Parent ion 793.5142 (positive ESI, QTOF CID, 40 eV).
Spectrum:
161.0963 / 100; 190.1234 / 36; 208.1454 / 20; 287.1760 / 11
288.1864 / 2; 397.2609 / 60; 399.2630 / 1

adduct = [2M+H]+
formula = C23H32N4O2
precursor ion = C46H65N8O4+
fragments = 397.2609 C23H33N4O2+; 287.1760 C17H23N2O2+; 208.1454 C11H18N3O+; 190.1234 C12H16NO+; 161.0963 C11H13O+
smiles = Cc1nn(C)c(C)c1C1C(CNCc2cccc3c2OC(C)(C)C3)CC(=O)N1C
